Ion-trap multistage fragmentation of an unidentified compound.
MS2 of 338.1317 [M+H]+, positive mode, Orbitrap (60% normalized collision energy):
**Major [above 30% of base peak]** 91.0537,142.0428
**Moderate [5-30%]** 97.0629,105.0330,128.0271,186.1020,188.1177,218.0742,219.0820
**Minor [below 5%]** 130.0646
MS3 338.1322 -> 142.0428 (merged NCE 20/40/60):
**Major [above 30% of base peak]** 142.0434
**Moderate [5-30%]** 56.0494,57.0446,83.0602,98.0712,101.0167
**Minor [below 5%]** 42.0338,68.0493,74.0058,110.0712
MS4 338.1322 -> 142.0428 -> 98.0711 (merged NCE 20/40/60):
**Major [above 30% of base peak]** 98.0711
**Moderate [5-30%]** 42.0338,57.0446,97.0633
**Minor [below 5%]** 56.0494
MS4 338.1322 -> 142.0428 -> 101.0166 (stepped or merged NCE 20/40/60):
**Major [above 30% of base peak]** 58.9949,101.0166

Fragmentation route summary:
C19H20N3OS+ -(C14H12O)-> C5H8N3S+ -(CS)-> C4H8N3+
C19H20N3OS+ -(C14H12O)-> C5H8N3S+ -(C2H3N)-> C3H5N2S+
1. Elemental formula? C19H19N3OS
2. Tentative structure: c1cccc(C(=O)CSc2nnc(CCc3ccccc3)n2C)c1
